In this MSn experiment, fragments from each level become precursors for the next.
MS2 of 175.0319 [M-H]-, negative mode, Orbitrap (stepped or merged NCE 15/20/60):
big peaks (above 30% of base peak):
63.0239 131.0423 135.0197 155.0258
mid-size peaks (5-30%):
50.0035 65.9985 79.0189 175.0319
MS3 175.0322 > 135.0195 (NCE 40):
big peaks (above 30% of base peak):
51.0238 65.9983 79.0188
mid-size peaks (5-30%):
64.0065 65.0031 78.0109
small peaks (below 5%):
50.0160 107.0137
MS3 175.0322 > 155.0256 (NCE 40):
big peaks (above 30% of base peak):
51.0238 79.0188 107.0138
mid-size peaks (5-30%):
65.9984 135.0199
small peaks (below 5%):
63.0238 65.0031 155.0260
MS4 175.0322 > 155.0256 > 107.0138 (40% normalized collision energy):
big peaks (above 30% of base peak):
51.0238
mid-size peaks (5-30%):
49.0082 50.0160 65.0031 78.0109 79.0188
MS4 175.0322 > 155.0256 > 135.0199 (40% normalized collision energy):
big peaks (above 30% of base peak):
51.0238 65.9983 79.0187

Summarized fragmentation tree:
C6H5F2N2O2- -(F2H2)-> C6H3N2O2-
C6H5F2N2O2- -(FH)-> C6H4FN2O2- -(FHN2)-> C6H3O2-
C6H5F2N2O2- -(FH)-> C6H4FN2O2- -(FH)-> C6H3N2O2-
Formula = C6H6F2N2O2
Smiles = Cc1[nH]nc(C(F)F)c1C(=O)O
